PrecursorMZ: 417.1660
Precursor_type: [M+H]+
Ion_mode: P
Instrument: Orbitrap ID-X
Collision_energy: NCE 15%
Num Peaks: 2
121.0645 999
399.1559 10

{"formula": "C21H24N2O7", "precursor_ion": "C21H25N2O7+", "fragments": "121.0645 C8H9O+", "groups": "amide; methoxy; carbamate; benzene ring; piperazine", "smiles": "C(=O)(c1cc(=O)c(OCc2cccc(OC)c2)co1)N1CCN(C(=O)OCC)CC1"}
